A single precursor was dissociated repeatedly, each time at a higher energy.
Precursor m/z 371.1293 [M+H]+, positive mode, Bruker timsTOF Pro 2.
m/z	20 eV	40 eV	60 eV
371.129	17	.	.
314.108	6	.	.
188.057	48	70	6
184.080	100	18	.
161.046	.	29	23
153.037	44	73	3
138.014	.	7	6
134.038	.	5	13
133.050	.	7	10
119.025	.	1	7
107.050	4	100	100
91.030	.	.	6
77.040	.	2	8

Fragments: 188.057 C8H6N5O+; 184.080 C9H14NOS+; 153.037 C8H9OS+
Formula: C17H18N6O2S
Smiles: CN(Cc1ccc(S(C)=O)cc1)C(=O)Nc1cccnc1-n1cncn1
